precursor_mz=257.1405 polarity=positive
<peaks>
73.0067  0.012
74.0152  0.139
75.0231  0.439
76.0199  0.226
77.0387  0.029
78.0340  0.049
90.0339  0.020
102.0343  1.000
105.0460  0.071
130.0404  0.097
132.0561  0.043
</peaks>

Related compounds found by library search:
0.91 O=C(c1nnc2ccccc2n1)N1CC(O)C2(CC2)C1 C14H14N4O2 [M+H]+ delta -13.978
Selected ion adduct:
[M+H]+
Formula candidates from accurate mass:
C14H16N4O (+3.2 ppm), C10H21FO6 (+3.9 ppm), C13H21ClN2O (-4.0 ppm), C8H18F2N4O3 (-5.8 ppm), C10H22ClFN2O2 (-8.4 ppm); 15 CHNOPSFCl formulas within 10 ppm
Q: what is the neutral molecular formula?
C14H16N4O
Class-specific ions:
77.0387 = phenyl
Which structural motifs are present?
amide, benzene ring
2D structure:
O=C(NCC1CCCC1)c1nnc2ccccc2n1
Instrument:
Bruker timsTOF Pro 2
Collision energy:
60 eV
CCS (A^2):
160.8
